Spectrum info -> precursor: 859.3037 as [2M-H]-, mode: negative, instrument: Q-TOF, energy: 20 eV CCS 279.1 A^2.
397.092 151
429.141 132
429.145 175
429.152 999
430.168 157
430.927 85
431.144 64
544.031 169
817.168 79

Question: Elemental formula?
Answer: C22H26N2O5S
